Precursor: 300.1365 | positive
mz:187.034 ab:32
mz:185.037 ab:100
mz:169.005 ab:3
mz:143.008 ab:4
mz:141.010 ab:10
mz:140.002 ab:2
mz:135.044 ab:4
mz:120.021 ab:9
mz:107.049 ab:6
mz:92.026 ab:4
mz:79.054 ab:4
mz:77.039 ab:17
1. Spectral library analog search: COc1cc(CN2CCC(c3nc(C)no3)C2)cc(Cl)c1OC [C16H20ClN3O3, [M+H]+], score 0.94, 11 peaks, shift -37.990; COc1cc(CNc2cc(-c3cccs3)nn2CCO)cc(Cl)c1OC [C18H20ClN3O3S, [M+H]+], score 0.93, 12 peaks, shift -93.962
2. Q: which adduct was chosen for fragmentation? [M+H]+
3. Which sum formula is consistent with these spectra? C15H22ClNO3
4. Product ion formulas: 185.037 C9H10ClO2+, 141.010 C7H6ClO+, 135.044 C8H7O2+, 107.049 C7H7O+, 79.054 C6H7+, 77.039 C6H5+
5. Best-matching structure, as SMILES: COc1cc(CNC2CCC(O)CC2)cc(Cl)c1OC
6. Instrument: Bruker timsTOF Pro 2
7. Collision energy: stepped 20/40/60 eV
8. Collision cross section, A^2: 176.0
